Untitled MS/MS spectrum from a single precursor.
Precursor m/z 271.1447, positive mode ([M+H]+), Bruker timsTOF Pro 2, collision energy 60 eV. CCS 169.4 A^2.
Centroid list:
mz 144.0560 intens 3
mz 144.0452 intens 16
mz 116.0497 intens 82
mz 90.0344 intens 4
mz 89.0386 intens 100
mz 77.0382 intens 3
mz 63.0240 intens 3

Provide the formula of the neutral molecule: C16H18N2O2. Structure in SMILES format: c1(C)ccc(C(=O)N2CC(C3CCOC3)C2)cc1C#N. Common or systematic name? 2-methyl-5-[3-(oxolan-3-yl)azetidine-1-carbonyl]benzonitrile.
